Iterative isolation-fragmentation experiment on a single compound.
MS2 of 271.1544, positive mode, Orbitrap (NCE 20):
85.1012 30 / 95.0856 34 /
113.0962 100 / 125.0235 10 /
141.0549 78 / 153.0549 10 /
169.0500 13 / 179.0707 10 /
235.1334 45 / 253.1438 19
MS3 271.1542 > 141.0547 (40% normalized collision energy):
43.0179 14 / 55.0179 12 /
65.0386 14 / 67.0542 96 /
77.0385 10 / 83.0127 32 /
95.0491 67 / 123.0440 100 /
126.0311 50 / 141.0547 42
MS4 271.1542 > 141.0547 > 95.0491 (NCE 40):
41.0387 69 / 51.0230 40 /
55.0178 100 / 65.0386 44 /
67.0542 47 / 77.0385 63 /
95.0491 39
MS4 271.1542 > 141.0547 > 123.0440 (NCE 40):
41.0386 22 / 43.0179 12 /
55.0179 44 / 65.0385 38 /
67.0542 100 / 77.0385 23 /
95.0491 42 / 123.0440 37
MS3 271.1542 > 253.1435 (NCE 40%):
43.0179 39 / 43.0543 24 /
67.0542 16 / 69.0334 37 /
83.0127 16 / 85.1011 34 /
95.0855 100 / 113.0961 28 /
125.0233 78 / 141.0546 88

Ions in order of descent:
C14H23O5+ -(C7H14O2)-> C7H9O3+ -(CH2O2)-> C6H7O+
C14H23O5+ -(C7H14O2)-> C7H9O3+ -(H2O)-> C7H7O2+
C14H23O5+ -(H2O)-> C14H21O4+
What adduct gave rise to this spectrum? [M+H]+. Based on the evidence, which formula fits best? C14H22O5. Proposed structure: Cc1c(O)cc(CC(O)C(C)C(O)C(C)C)oc1=O.
